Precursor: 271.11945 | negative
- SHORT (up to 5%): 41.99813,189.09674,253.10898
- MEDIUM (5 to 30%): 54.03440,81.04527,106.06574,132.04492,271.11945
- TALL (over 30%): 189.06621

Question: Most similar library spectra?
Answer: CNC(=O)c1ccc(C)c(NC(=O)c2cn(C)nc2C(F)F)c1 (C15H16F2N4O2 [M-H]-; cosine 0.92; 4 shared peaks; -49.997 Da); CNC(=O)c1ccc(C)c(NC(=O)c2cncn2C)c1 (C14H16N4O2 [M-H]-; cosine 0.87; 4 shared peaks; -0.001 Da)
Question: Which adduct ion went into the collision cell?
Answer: [M-H]-
Question: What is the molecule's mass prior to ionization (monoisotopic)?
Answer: 272.1273
Question: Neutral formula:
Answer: C14H16N4O2
Question: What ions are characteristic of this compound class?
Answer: 41.99813 = cyanate
Question: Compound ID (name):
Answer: 1-methyl-N-[2-methyl-5-(methylcarbamoyl)phenyl]-1H-pyrazole-5-carboxamide
Question: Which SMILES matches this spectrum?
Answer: Cn1nccc1C(=O)Nc1cc(C(=O)NC)ccc1C
Question: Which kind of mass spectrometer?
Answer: Orbitrap ID-X
Question: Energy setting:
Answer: NCE 30%
